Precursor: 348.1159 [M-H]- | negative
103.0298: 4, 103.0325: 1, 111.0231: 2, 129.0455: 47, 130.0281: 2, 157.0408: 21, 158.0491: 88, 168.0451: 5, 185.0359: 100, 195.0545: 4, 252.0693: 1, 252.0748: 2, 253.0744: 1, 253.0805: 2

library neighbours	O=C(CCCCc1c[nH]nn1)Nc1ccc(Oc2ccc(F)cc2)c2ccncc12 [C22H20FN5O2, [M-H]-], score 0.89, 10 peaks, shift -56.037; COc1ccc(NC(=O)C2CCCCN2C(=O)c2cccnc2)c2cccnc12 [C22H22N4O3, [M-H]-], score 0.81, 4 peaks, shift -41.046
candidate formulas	C22H20ClNO (-0.5 ppm), C13H21F5NO2P (+0.5 ppm), C20H16FN3O2 (+1.5 ppm); 78 CHNOPSFCl formulas within 10 ppm
formula	C20H16FN3O2
fragments	185.0359 C10H5N2O2-, 158.0491 C9H6N2O-, 129.0455 C8H5N2-
smiles	N#CCCCC(=O)Nc1ccc(Oc2ccc(F)cc2)c2ccncc12
instrument	Bruker timsTOF Pro 2
collision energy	60 eV
ccs	188.7
